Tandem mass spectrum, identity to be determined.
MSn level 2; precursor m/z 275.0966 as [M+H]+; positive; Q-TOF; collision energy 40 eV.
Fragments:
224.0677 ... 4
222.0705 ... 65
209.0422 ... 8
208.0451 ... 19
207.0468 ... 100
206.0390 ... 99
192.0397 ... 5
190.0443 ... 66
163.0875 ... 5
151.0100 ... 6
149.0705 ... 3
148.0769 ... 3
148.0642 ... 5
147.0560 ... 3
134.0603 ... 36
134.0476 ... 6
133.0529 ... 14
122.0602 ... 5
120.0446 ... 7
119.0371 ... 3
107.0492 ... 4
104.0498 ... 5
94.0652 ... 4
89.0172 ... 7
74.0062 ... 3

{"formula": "C13H14N4OS", "groups": "methoxy; nitrile; thioether; benzene ring", "smiles": "COc1ccccc1-c1nnc(SCCC#N)n1C"}
